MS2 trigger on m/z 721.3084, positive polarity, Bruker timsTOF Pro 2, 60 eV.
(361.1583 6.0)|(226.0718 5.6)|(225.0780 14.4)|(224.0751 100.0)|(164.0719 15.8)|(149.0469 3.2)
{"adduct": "[2M+H]+", "neutral_mass": "360.1508", "formula": "C19H24N2O3S", "fragments": "361.1583 C19H25N2O3S+; 224.0751 C11H14NO2S+; 164.0719 C9H10NO2+", "smiles": "COc1ccccc1N(C)C(=O)c1sc(NC(=O)C(C)(C)C)cc1C"}
